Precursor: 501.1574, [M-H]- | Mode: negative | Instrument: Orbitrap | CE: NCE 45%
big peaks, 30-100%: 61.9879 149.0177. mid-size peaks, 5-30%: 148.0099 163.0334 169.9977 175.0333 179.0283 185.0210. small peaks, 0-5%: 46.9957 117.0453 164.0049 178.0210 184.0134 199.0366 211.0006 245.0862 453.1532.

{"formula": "C23H30N6OS3", "rdbe": "12", "groups": "amide, tertiary amine, thioether, benzene ring, pyridine, piperazine, imidazole", "smiles": "CSc1cc(C)nc(SC)c1NC(=O)CN1CCN(CCSc2nc3ccccc3[nH]2)CC1"}
